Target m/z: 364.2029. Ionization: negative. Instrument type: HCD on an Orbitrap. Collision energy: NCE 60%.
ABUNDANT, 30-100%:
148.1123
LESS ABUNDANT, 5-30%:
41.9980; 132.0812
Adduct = [M-H]-
Formula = C22H27N3O2
Fragments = 132.0812 C9H10N-; 41.9980 CNO-
Diagnostic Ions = 41.9980 = cyanate
Smiles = CC(C)(C)c1ccc(NC(=O)NCC2CC(=O)N(c3ccccc3)C2)cc1
